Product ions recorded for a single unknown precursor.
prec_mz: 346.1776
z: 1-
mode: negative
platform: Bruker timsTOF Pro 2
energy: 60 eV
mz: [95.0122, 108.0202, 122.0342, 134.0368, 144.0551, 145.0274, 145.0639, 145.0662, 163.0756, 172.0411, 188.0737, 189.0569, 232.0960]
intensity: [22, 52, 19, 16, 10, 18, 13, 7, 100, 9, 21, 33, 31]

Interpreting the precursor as [M-H]- gives M = 346.1776 + 1.0073, i.e. 347.1849 Da.
The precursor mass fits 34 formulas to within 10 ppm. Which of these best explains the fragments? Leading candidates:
C11H25N9O2S -0.9 ppm, 86%
C18H25N3O4 +1.1 ppm, 100%
C11H22FN9O3 +5.5 ppm, 85%
C16H22FN7O -6.1 ppm, 100%
C14H21N9O2 +8.8 ppm, 91%
Result: C18H25N3O4 (+1.1 ppm, RDBE 8). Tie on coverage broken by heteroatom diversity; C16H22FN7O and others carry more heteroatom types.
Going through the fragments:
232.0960 C13H14NO3-, loss of C5H10N2O
189.0569 C11H9O3-, loss of C7H15N3O
172.0411 C10H6NO2-, loss of C8H18N2O2
163.0756 C10H11O2-, loss of C8H13N3O2
145.0662 C10H9O-, loss of C8H15N3O3
Give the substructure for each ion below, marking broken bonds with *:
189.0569 *C(=O)c1ccc2c(c1O)OC(C)(C)C2
163.0756 *c1ccc2c(c1O)OC(C)(C)C2
145.0662 *c1ccc2c(c1*)OC(C)(C)C2
Verdict: 4-(7-hydroxy-2,2-dimethyl-2,3-dihydro-1-benzofuran-6-carbonyl)-N,N-dimethylpiperazine-1-carboxamide, formula C18H25N3O4, SMILES CN(C)C(=O)N1CCN(C(=O)c2ccc3c(c2O)OC(C)(C)C3)CC1.
